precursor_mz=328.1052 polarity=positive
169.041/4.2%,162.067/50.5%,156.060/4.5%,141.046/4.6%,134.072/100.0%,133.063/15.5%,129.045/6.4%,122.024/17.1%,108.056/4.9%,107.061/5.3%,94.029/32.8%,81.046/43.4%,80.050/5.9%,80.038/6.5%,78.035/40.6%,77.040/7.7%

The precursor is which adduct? [M+H]+. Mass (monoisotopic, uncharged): 327.0968. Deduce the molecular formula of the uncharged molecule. C15H13N5O4. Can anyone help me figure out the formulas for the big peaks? 162.067 C8H8N3O+, 134.072 C7H8N3+, 94.029 C5H4NO+, 81.046 C4H5N2+, 78.035 C5H4N+. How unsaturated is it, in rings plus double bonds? 12. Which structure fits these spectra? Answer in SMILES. n1nc(CCNC(=O)c2cccc(C(=O)O)n2)[nH]c1-c1ccco1. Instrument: Bruker timsTOF Pro 2. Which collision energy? 60 eV. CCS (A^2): 177.9.
